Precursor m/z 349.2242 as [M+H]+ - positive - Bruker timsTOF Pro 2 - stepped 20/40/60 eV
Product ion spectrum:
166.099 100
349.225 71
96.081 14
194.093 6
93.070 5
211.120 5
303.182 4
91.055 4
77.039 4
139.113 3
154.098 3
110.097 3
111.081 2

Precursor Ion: C18H29N4O3+
Fragments: 211.120 C9H15N4O2+, 194.093 C9H12N3O2+, 166.099 C8H12N3O+, 96.081 C6H10N+, 93.070 C7H9+
Formula: C18H28N4O3
Smiles: CCOC1CC(NC(=O)Cn2nc3n(c2=O)CCCCC3)C12CCC2
Name: N-{3-ethoxyspiro[3.3]heptan-1-yl}-2-{3-oxo-2H,3H,5H,6H,7H,8H,9H-[1,2,4]triazolo[4,3-a]azepin-2-yl}acetamide
